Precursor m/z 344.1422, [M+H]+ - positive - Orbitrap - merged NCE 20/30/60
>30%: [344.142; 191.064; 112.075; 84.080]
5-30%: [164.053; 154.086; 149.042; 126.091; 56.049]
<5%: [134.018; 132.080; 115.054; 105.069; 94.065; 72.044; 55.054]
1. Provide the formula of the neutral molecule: C18H21N3O2S
2. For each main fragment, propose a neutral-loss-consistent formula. 191.064 C10H11N2S+; 154.086 C8H12NO2+; 126.091 C7H12NO+; 112.075 C6H10NO+; 84.080 C5H10N+
3. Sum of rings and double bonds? 10
4. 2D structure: c1cccc(C)c1-c1csc(NC(=O)C2CCN(C(C)=O)CC2)n1
